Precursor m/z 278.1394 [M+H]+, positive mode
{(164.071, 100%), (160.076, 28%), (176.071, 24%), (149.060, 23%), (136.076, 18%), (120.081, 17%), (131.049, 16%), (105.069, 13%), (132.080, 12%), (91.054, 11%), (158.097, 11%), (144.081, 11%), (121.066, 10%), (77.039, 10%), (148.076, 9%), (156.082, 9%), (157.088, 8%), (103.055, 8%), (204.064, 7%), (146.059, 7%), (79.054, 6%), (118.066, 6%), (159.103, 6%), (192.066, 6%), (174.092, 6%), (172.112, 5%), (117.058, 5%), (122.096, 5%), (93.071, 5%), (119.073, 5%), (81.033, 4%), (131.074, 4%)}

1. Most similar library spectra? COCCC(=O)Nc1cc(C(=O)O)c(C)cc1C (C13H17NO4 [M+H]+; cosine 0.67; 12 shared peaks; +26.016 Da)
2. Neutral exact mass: 277.1314
3. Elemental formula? C15H19NO4
4. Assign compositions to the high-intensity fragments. 176.071 C10H10NO2+; 164.071 C9H10NO2+; 160.076 C10H10NO+; 149.060 C9H9O2+; 136.076 C8H10NO+; 131.049 C9H7O+; 120.081 C8H10N+; 105.069 C8H9+
5. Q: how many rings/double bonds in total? 7
6. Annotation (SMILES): COC(C(=O)Nc1cc(C(=O)O)c(C)cc1C)C1CC1
7. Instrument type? Bruker timsTOF Pro 2
8. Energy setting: 40 eV
9. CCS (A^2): 166.8
